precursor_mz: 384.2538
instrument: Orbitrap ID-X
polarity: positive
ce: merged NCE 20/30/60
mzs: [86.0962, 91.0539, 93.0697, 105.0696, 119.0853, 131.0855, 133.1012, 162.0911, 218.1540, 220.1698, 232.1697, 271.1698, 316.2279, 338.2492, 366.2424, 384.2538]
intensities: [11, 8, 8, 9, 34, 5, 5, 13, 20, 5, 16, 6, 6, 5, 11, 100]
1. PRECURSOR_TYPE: [M+H-H2O]+
2. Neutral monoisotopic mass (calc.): 401.2566
3. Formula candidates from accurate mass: C24H35NO4 (+1.2 ppm), C22H40FNS2 (-3.8 ppm), C19H35F4NO3 (+4.4 ppm); 18 CHNOPSFCl formulas within 5 ppm
4. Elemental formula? C24H35NO4
5. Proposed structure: CC1=CC2C=C(C)C(C)C3C(CC(C)C)NC(=O)C23OC(=O)C=CCC(O)CC1
